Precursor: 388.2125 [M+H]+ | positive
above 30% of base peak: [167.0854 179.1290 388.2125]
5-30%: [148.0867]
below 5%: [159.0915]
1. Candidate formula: C23H25N5O
2. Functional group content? urea; benzene ring
3. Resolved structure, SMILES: Cc1ccc(N2CC(N(C)C(=O)NC(c3ccccc3)c3ccccc3)C2)nn1
4. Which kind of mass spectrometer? Orbitrap ID-X
5. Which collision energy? 20% (normalized)
